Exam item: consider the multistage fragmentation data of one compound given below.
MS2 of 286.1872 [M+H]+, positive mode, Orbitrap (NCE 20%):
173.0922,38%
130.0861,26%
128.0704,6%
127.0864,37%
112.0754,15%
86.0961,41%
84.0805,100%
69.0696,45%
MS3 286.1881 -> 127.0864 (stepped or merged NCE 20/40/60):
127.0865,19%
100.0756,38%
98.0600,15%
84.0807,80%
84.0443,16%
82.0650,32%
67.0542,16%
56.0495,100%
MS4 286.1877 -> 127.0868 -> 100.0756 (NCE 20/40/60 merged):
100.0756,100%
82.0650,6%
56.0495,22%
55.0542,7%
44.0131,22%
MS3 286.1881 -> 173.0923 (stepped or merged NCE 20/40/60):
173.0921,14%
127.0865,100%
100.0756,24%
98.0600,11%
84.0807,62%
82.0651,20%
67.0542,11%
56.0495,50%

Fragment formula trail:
C12H24N5O3+ -(C6H13N3O2)-> C6H11N2O+ -(CHN)-> C5H10NO+
C12H24N5O3+ -(C5H11N3)-> C7H13N2O3+
{"formula": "C12H23N5O3", "smiles": "CC1(CCCNC(=O)NCCCCC(N)C(=O)O)N=N1", "name": "DiZPK"}
